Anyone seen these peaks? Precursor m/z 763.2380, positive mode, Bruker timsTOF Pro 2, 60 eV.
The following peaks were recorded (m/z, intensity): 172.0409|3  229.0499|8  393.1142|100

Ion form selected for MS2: [2M+Na]+
Formula: C19H16F2N4O2
Formula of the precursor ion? C38H32F4N8NaO4+
Note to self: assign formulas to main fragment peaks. 229.0499 C9H7FN4NaO+
Enter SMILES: O=C(NC1CCCOc2cc(F)ccc21)c1cn(-c2ccc(F)cc2)nn1
Exam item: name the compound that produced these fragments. N-(8-fluoro-2,3,4,5-tetrahydro-1-benzoxepin-5-yl)-1-(4-fluorophenyl)-1H-1,2,3-triazole-4-carboxamide
